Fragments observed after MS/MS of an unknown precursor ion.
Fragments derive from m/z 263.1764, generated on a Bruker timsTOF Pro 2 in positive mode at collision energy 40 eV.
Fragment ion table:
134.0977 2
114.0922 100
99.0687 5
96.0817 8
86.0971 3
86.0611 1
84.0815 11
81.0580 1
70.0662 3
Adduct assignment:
[M+H]+
Formula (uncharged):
C15H22N2O2
Structure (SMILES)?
CCc1cccc(NC(=O)CN2CCOC(C)C2)c1
